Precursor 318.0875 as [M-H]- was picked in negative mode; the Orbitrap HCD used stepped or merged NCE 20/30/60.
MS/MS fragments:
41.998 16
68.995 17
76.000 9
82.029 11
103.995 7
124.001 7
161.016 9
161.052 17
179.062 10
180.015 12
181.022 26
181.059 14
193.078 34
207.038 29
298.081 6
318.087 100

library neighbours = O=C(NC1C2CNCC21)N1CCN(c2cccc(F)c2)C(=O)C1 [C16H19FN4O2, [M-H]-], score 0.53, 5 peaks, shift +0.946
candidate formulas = C13H13F4N3O2 (+1.2 ppm), C18H16ClF2N (+2.6 ppm), C18H13N3O3 (-2.9 ppm), C11H18N3O6P (+4.6 ppm), C10H20ClF2N3O2S (+4.7 ppm); 32 CHNOPSFCl formulas within 5 ppm
formula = C13H13F4N3O2
fragments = 207.038 C7H6F3N2O2-, 180.015 C5H3F3N2O2-, 124.001 C3HF3NO-, 103.995 C3F2NO-, 82.029 C4H4NO-, 76.000 C2F2N-, 68.995 CF3-, 41.998 CNO-
rdbe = 7
smiles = O=C(CN1CCN(c2ccc(F)cc2)C1=O)NCC(F)(F)F
